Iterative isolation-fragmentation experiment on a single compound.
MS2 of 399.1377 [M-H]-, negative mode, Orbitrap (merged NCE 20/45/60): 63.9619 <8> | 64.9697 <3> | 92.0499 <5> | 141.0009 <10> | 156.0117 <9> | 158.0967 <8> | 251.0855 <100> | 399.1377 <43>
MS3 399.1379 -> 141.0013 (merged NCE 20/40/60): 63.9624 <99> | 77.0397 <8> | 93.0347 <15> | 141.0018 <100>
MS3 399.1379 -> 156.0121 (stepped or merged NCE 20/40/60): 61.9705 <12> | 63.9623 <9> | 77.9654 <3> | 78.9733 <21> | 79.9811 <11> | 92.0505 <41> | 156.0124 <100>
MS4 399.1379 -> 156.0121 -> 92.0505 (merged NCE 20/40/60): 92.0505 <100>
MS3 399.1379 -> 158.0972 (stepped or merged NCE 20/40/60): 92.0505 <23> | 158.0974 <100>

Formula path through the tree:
C21H23N2O4S- -(C15H18N2O2)-> C6H5O2S-
C21H23N2O4S- -(C15H17NO2)-> C6H6NO2S- -(O2S)-> C6H6N-
C21H23N2O4S- -(C10H11NO4S)-> C11H12N-
1. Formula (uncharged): C21H24N2O4S
2. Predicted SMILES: COc1cccc(CC(=O)N2CC3CC2CC3NS(=O)(=O)c2ccccc2)c1
